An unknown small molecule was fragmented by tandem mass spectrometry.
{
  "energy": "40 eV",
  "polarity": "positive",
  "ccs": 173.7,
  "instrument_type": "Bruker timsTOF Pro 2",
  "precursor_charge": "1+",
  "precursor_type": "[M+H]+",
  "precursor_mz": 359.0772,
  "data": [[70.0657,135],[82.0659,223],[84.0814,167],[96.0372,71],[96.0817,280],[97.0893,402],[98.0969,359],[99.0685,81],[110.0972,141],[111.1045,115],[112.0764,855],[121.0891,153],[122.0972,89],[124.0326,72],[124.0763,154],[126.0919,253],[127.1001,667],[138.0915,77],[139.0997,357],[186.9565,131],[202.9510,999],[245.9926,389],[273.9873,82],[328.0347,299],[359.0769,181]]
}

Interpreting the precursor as [M+H]+ gives M = 359.0772 - 1.0073, i.e. 358.0699 Da.
Allowing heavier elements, C15H20BrFN2O2 fits at +2.0 ppm (RDBE 6).
My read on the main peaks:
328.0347 C14H16BrFNO2+, loss of methylamine (CH5N)
245.9926 C9H10BrFNO+, loss of C6H11NO
202.9510 C7H5BrFO+, loss of C8H16N2O
139.0997 C8H13NO+, loss of C7H8BrFNO
127.1001 C7H13NO+, loss of C8H8BrFNO
112.0764 C6H10NO+, loss of C9H11BrFNO
98.0969 C6H12N+, loss of C9H9BrFNO2
97.0893 C6H11N+, loss of C9H10BrFNO2
96.0817 C6H10N+, loss of C9H11BrFNO2
For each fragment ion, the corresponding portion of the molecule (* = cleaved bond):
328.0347 *CC1CCCN(C(=O)COc2ccc(Br)cc2F)C1
202.9510 *COc1ccc(Br)cc1F
139.0997 *CC(=O)N1CCCC(C*)C1
112.0764 *C(=O)N1CCCC(*)C1
All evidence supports C15H20BrFN2O2 with the connectivity O(CC(=O)N1CCCC(CNC)C1)c1ccc(Br)cc1F.
